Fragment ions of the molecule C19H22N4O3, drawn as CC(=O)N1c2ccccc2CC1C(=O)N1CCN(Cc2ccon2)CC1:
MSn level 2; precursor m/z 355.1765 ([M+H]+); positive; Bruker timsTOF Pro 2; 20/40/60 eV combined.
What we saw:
91.055:5 99.092:2 118.066:100 160.076:25 168.114:6 188.071:18 355.177:6
CCS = 180.8
